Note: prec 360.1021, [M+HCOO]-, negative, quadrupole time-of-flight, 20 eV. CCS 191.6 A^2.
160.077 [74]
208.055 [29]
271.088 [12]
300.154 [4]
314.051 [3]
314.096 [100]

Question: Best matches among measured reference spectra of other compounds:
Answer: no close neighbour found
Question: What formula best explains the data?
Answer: C16H17N3O2S
Question: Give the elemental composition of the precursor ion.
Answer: C17H18N3O4S-
Question: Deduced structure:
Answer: Cc1cnc(CNC(=O)NC(C)c2cc3ccccc3o2)s1
